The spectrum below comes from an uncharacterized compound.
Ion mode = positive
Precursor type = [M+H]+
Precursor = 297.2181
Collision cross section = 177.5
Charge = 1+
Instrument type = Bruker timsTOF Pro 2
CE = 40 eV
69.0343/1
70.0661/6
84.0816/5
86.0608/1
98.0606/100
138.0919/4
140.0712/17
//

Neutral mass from [M+H]+: 297.2181 - 1.0073 = 296.2108 Da.
A 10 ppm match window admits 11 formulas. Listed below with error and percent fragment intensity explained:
C9H28N8OS +0.5 ppm, 21%
C13H29FN2O4 -1.1 ppm, 12%
C16H28N2O3 +2.8 ppm, 100%
C14H25FN6 -5.6 ppm, 86%
C11H29ClN6O +5.7 ppm, 12%
The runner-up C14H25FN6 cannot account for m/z 140.0712, which C16H28N2O3 explains as C7H10NO2+.
The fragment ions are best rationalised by C16H28N2O3 (delta +2.8 ppm, RDBE 4).
Top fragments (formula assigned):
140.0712 C7H10NO2+, loss of C9H19NO
138.0919 C8H12NO+, loss of C8H17NO2
98.0606 C5H8NO+, loss of C11H21NO2
84.0816 C5H10N+, loss of C11H19NO3; tetrahydropyridinium (piperidine type)
70.0661 C4H8N+, loss of C12H21NO3; pyrrolinium (proline/pyrrolidine immonium)
Identified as CC(C)COC1CCN(C(=O)CCN2CCCC2=O)CC1 (molecular formula C16H28N2O3).
